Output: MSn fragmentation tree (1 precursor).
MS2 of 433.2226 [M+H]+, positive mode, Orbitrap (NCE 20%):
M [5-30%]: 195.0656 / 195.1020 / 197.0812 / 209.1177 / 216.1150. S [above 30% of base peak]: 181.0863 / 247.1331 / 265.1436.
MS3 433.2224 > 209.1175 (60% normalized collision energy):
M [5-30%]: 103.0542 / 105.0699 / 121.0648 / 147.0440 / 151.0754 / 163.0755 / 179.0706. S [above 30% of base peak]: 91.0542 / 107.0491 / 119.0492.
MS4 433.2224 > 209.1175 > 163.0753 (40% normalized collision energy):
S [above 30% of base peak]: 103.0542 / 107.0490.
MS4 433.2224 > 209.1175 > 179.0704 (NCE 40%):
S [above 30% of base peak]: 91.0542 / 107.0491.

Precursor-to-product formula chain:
C24H33O7+ -(C12H16O4)-> C12H17O3+ -(C2H6O)-> C10H11O2+
C24H33O7+ -(C12H16O4)-> C12H17O3+ -(C2H6)-> C10H11O3+
- Assigned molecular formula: C24H32O7
- What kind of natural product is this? Shikimates and Phenylpropanoids > Lignans > Furanoid lignans
- Inferred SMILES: COc1cc(C2OC(c3cc(OC)c(OC)c(OC)c3)C(C)C2C)cc(OC)c1OC
- Putative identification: (2R,3R,4R,5R)-3,4-dimethyl-2,5-bis(3,4,5-trimethoxyphenyl)oxolane
